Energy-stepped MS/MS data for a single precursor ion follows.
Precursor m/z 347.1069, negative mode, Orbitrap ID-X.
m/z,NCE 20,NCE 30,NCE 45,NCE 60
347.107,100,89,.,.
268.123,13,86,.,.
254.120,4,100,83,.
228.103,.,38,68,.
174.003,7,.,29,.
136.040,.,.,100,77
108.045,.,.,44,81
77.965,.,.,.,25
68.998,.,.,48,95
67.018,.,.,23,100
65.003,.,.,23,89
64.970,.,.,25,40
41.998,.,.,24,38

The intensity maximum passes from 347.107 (C17H19N2O4S-) at low energy to 67.018 (C4H3O-) at high energy.
How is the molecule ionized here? [M-H]-. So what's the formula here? C17H20N2O4S. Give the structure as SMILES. CNS(=O)(=O)c1cc(C(=O)N2CCC(c3ccccc3C)C2)co1.
